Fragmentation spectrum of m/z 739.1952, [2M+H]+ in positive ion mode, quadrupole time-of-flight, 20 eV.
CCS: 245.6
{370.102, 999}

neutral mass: 369.0936
formula: C16H14F3N3O4
rdbe: 10
groups: amide, lactam, alcohol, benzene ring, piperazine, trifluoromethyl
smiles: O=C1CN(C(=O)c2cc(-c3ccccc3C(F)(F)F)on2)CC(CO)N1
